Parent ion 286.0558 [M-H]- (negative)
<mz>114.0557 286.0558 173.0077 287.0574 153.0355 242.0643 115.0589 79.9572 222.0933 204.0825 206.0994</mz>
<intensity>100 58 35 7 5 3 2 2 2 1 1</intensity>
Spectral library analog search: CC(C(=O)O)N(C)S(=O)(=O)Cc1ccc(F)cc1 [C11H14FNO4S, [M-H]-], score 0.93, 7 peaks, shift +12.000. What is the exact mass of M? 287.0628. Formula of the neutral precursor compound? C12H14FNO4S. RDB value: 6. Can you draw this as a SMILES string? O=C(O)C1CCCN1S(=O)(=O)Cc1ccc(F)cc1. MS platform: Bruker timsTOF Pro 2. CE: 20 eV. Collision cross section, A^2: 168.9.
